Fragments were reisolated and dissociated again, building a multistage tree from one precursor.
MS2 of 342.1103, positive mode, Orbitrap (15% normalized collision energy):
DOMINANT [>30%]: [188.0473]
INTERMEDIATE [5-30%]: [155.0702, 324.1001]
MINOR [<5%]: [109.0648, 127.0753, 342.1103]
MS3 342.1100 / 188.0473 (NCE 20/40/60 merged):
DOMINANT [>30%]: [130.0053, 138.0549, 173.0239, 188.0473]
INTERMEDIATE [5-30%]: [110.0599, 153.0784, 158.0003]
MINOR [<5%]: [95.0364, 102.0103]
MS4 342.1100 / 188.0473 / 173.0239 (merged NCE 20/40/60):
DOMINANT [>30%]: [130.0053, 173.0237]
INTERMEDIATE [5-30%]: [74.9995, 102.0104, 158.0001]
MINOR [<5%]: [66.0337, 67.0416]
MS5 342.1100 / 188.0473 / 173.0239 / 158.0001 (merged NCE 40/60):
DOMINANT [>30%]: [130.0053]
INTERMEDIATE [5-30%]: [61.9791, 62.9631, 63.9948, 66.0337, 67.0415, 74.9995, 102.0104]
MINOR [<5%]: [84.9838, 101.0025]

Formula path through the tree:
C16H21ClNO5+, minus C8H10O3 gives C8H11ClNO2+, minus CH3 gives C7H8ClNO2+, minus CH3 gives C6H5ClNO2+
Adduct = [M+H]+
Formula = C16H20ClNO5
Smiles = COc1cc(NC(=O)C2CCCCC2C(=O)O)c(OC)cc1Cl
